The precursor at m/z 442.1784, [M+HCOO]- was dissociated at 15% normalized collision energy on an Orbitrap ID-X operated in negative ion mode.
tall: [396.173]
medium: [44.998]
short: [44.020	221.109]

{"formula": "C22H24FN3O3", "fragments": "396.173 C22H23FN3O3-", "neutral_losses": "CH2O2 (formic acid from the adduct) to 396.173", "smiles": "O=C(NC1CCN(C(=O)C2NCCOc3ccccc32)CC1)c1ccc(F)cc1"}
